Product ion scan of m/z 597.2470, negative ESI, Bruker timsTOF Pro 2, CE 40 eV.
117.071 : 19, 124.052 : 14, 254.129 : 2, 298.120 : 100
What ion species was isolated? [2M-H]-
MolecularFormula: C16H17N3O3
Compound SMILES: Cn1cc(C(=O)N2CC(C(=O)O)C(c3ccccc3)C2)cn1
